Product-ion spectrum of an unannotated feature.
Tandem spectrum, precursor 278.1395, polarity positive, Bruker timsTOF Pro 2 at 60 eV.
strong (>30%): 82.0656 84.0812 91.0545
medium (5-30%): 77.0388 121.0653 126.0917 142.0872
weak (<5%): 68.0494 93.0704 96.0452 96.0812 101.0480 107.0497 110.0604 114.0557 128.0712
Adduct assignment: [M+H]+. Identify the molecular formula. C15H19NO4. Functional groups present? carboxylic acid, amide, benzene ring, pyrrolidine. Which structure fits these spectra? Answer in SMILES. Cc1ccc(OCC(=O)N2CCC(C)(C(=O)O)C2)cc1. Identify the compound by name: 3-methyl-1-[2-(4-methylphenoxy)acetyl]pyrrolidine-3-carboxylic acid.
